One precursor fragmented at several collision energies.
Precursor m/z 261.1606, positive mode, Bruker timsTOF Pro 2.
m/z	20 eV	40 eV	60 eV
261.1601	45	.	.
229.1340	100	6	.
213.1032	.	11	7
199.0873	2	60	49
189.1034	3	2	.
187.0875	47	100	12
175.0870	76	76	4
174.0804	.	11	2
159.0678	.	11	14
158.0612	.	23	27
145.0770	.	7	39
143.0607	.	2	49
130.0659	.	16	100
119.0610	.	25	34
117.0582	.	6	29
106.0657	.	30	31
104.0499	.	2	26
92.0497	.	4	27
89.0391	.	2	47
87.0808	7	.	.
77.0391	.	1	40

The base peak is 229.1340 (C14H17N2O+) when the collision energy is low and 130.0659 (C9H8N+) when it is high.
{"adduct": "[M+H]+", "fragments": "229.1340 C14H17N2O+, 213.1032 C13H13N2O+, 199.0873 C12H11N2O+, 187.0875 C11H11N2O+, 175.0870 C10H11N2O+, 174.0804 C10H10N2O+, 159.0678 C10H9NO+, 158.0612 C10H8NO+", "formula": "C15H20N2O2", "smiles": "CCC(COC)Nc1cccc(-c2nc(C)co2)c1"}
